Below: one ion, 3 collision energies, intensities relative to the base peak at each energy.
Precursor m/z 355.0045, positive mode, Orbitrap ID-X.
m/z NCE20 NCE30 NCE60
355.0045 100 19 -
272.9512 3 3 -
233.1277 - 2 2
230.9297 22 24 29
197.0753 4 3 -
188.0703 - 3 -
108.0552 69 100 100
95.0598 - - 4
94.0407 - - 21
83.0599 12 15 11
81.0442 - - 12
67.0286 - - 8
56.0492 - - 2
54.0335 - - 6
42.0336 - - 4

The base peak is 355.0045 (C12H12IN4O+) when the collision energy is low and 108.0552 (C5H6N3+) when it is high.
What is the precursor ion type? [M+H]+. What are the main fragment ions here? 230.9297 C7H4IO+, 108.0552 C5H6N3+, 83.0599 C4H7N2+, 81.0442 C4H5N2+. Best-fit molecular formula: C12H11IN4O. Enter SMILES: Cn1nccc1C=NNC(=O)c1ccccc1I.
